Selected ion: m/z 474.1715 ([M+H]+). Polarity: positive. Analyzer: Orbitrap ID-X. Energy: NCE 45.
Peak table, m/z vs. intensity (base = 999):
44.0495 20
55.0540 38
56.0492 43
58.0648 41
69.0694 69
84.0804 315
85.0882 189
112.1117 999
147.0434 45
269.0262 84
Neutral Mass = 473.1661
Fragments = 269.0262 C15H9O3S+; 112.1117 C7H14N+; 85.0882 C5H11N+; 84.0804 C5H10N+; 69.0694 C5H9+
Formula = C28H27NO4S
Rdbe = 16
Class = Organooxygen compounds / Carbonyl compounds
Groups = ketone, phenol, tertiary amine, benzene ring, piperidine, thiophene
Smiles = O=C(c1ccc(OCCN2CCCCC2)cc1)c1c(-c2ccc(O)cc2)sc2cc(O)ccc12
Name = raloxifene
